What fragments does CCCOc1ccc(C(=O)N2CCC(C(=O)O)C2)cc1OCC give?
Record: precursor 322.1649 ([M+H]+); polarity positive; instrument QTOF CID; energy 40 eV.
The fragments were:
70.0657 : 2, 81.0339 : 2, 109.0293 : 9, 137.0244 : 72, 142.0505 : 2, 165.0553 : 100, 207.1024 : 10
Ion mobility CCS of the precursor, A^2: 182.4
